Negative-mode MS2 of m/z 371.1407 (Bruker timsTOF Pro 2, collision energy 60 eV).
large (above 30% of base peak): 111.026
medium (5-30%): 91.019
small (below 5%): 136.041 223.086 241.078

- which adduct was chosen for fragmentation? [M-H]-
- How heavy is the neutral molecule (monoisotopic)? 372.1485
- Which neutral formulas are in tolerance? C14H22FN6O3P (+1.3 ppm), C20H21FN2O4 (-1.5 ppm), C10H20ClF3N10 (-8.9 ppm), C20H30Cl2S (+9.3 ppm); 97 CHNOPSFCl formulas within 10 ppm
- what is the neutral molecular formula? C20H21FN2O4
- Annotate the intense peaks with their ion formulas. 111.026 C6H4FO-; 91.019 C6H3O-
- Structure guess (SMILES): O=C(COc1ccccc1F)Nc1cccc(C(=O)N2CCC(O)CC2)c1
